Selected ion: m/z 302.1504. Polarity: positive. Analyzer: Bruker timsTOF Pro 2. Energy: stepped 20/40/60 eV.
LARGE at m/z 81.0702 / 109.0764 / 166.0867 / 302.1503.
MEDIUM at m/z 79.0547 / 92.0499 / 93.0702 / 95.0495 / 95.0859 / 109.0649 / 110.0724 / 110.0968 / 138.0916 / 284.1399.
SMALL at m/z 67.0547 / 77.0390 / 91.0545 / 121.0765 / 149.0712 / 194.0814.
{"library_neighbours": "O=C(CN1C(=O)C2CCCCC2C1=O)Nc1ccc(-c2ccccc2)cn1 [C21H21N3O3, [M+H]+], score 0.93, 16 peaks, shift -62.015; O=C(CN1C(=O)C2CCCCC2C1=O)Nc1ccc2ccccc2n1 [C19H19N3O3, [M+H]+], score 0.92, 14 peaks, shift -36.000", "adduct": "[M+H]+", "formula": "C16H19N3O3", "fragments": "166.0867 C9H12NO2+; 110.0968 C7H12N+; 109.0764 C6H9N2+; 109.0649 C7H9O+; 95.0859 C7H11+; 95.0495 C6H7O+; 92.0499 C6H6N+; 81.0702 C6H9+", "groups": "amide, imide, pyridine", "smiles": "c1cc(C)cnc1NC(=O)CN1C(=O)C2CCCCC2C1=O", "name": "2-(1,3-dioxo-octahydro-1H-isoindol-2-yl)-N-(5-methylpyridin-2-yl)acetamide"}
